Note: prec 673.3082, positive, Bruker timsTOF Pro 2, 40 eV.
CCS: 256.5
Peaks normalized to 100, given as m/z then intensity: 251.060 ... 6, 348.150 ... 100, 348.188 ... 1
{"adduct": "[2M+Na]+", "formula": "C19H20FN3O", "smiles": "C=CCN(CC=C)C(=O)NC(c1ccc(F)cc1)c1ccccn1"}
